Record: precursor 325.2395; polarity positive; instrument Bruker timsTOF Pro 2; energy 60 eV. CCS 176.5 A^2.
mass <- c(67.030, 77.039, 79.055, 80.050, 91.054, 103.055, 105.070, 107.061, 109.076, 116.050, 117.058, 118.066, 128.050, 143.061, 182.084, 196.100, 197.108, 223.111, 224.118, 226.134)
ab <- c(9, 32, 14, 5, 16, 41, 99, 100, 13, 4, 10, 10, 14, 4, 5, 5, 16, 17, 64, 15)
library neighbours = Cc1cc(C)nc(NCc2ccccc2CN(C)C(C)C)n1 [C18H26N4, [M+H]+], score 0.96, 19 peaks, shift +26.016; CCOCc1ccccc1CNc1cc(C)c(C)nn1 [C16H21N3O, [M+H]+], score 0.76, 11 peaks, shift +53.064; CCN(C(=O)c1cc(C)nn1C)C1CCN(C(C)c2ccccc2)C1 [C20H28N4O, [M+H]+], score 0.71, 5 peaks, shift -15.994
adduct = [M+H]+
neutral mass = 324.2314
formula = C20H28N4
fragments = 224.118 C14H14N3+; 107.061 C6H7N2+; 105.070 C8H9+
smiles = Cc1cc(C)nc(NCc2ccccc2CN2CCCCCC2)n1
